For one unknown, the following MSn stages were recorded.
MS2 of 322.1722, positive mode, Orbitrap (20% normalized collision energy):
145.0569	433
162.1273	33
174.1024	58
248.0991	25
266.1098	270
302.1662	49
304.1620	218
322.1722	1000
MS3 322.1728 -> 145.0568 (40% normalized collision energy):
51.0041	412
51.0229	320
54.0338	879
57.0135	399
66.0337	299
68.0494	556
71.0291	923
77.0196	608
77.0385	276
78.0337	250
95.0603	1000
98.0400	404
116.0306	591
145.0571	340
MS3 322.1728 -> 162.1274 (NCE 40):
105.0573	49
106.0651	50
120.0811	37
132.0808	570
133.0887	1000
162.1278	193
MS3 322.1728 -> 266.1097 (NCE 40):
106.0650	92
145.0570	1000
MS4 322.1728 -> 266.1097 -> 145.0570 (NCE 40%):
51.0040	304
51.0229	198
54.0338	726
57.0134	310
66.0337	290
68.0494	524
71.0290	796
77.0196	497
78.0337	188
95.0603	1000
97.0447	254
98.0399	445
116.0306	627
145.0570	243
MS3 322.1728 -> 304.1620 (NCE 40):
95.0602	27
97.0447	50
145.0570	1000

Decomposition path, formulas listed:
C17H22F2N3O+ -(C11H15NO)-> C6H7F2N2+
C17H22F2N3O+ -(C6H6F2N2O)-> C11H16N+
C17H22F2N3O+ -(C4H8)-> C13H14F2N3O+ -(C7H7NO)-> C6H7F2N2+
C17H22F2N3O+ -(H2O)-> C17H20F2N3+
By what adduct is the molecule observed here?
[M+H]+
Which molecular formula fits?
C17H21F2N3O
Best-matching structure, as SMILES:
CCC(C)c1ccc(NC(=O)Cn2nc(C(F)F)cc2C)cc1
